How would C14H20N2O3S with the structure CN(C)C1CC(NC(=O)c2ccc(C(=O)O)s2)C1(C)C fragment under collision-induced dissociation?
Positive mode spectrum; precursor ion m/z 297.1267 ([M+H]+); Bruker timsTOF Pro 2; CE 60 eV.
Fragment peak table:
     peak_mz Relative [%]   assignment
     110.990          100      C5H3OS+
     154.980           93     C6H3O3S+
      82.995           27       C4H3S+
      96.080            4      C6H10N+
      77.039            3        C6H5+
     110.097            3      C7H12N+
      82.065            2       C5H8N+
